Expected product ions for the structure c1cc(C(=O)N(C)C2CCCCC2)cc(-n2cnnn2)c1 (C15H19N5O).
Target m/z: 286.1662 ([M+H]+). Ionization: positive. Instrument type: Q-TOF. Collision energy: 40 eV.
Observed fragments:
m/z 77.0390 <0.17> "C6H5+"; 77.0452 <0.04>; 90.0341 <0.16>; 92.0498 <0.14> "C6H6N+"; 93.0346 <0.03> "C6H5O+"; 106.0644 <0.09> "C7H8N+"; 117.0453 <0.56>; 119.0609 <1.00>; 143.0473 <0.04>; 145.0404 <0.80>; 158.0719 <0.19>; 176.0823 <0.21>
CCS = 243.8
